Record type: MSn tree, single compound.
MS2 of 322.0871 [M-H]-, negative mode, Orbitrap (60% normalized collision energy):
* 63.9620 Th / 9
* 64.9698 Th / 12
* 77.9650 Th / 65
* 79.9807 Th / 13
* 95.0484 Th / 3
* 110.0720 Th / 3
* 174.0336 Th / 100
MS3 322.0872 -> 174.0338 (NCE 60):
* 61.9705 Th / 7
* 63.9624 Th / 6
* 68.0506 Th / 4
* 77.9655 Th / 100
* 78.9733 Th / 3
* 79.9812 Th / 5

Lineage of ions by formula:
C14H16N3O4S- -(C9H8O2)-> C5H8N3O2S-
Formula	C14H17N3O4S
Smiles	Cc1cnn(C)c1S(=O)(=O)NCc1ccccc1CC(=O)O
